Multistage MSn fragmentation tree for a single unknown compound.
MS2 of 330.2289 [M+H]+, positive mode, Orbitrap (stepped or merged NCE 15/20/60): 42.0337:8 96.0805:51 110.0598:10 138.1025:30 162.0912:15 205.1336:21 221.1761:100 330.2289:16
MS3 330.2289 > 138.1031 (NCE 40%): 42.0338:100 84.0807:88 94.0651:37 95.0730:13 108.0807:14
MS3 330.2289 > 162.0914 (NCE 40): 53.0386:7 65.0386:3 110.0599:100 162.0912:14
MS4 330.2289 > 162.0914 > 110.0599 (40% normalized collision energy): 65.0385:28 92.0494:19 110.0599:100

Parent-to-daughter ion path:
C18H28N5O+ -(C11H16N2O)-> C7H12N3+
C18H28N5O+ -(C8H16N4)-> C10H12NO+ -(C4H4)-> C6H8NO+
{"formula": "C18H27N5O", "smiles": "Cc1cccnc1OC1CCN(Cc2nnc(C(C)C)n2C)CC1"}
